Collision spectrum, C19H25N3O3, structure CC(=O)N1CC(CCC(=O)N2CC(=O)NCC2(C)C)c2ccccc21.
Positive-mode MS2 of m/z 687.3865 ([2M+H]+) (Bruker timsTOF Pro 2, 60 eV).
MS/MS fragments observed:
174.092 100 C11H12NO+
130.065 67 C9H8N+
129.102 33 C6H13N2O+
216.103 29 C13H14NO2+
172.077 27 C11H10NO+
72.080 9 C4H10N+
101.107 6 C5H13N2+
245.131 5
344.198 2 C19H26N3O3+
CCS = 247.2
